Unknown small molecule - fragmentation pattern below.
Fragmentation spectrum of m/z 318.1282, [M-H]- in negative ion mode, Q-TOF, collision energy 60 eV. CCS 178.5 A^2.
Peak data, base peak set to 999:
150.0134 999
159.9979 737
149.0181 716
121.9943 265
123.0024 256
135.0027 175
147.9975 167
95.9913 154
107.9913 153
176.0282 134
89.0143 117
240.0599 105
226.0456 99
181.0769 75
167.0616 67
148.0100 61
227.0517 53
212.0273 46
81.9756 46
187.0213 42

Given [M-H]-, one obtains M = 318.1282 + 1.0073 = 319.1355 Da.
formula_candidates=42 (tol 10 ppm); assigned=C16H21N3O2S; error=+0.1 ppm; rdbe=8
Interpreting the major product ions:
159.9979 C7H2N3S-, loss of C9H18O2
150.0134 C6H4N3S-, loss of C10H16O2
149.0181 C7H5N2S-, loss of C9H15NO2
147.9975 C6H2N3S-, loss of C10H18O2
135.0027 C6H3N2S-, loss of C10H17NO2
Spectrum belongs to N-{3-ethoxy-7-oxaspiro[3.5]nonan-1-yl}thieno[2,3-d]pyrimidin-4-amine (C16H21N3O2S); structure given as CCOC1CC(Nc2ncnc3sccc23)C12CCOCC2.
